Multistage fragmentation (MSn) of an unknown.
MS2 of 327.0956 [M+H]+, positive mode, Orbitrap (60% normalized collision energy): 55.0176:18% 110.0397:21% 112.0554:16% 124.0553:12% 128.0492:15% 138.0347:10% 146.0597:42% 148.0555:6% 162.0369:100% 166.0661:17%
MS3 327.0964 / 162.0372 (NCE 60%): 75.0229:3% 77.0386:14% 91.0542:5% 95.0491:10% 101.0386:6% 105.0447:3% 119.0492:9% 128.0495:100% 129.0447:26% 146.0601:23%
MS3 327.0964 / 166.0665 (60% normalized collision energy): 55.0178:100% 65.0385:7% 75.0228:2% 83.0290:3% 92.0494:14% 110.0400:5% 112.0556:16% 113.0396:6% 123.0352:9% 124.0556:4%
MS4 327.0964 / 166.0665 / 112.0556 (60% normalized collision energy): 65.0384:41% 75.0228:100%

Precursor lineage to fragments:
C18H16FN2OS+, minus C9H8FNO gives C9H8NS+
C18H16FN2OS+, minus C9H7NS gives C9H9FNO+, minus C3H2O gives C6H7FN+
{"formula": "C18H15FN2OS", "smiles": "n1c(SCCC(=O)Nc2ccc(F)cc2)ccc2ccccc12"}
